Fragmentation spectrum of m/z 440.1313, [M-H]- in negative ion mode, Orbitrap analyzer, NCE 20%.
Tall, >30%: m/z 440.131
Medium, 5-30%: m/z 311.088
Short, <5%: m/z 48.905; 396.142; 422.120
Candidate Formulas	C14H25ClF5N5OS (-0.6 ppm), C19H19N7O6 (-2.5 ppm), C19H24FN3O6S (+3.6 ppm); 109 CHNOPSFCl formulas within 5 ppm
Formula	C19H19N7O6
Precursor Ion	C19H18N7O6-
Fragments	422.120 C19H16N7O5-, 396.142 C18H18N7O4-
Class	Carboxylic acids and derivatives / Amino acids, peptides, and analogues
Name	2-((4-((2-Amino-4-Oxo-1H-Pteridin-6-Yl)Methylamino)Benzoyl)Amino)Pentanedioic Acid
Smiles	Nc1nc(=O)c2nc(CNc3ccc(C(=O)NC(CCC(=O)O)C(=O)O)cc3)cnc2[nH]1
